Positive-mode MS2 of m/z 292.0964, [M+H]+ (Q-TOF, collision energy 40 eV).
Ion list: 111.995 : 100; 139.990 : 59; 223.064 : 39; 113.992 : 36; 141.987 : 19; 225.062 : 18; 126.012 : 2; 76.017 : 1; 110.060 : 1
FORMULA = C13H14ClN5O
GROUPS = amide; pyridine; pyrrolidine; aryl chloride
NAME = 5-chloro-2-[(2S)-2-[(1H-1,2,3-triazol-1-yl)methyl]pyrrolidine-1-carbonyl]pyridine
SMILES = O=C(c1ccc(Cl)cn1)N1CCCC1Cn1ccnn1
